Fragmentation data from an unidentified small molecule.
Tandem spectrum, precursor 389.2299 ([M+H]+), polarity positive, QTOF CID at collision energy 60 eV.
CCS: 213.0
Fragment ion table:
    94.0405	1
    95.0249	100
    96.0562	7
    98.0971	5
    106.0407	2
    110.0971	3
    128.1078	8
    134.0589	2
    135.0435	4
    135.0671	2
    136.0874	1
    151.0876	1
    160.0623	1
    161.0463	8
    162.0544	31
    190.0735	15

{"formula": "C19H28N6O3", "smiles": "CC1CN(C(=O)Cn2cc(NC(=O)c3cnn(C(C)(C)C)c3)cn2)CC(C)O1"}
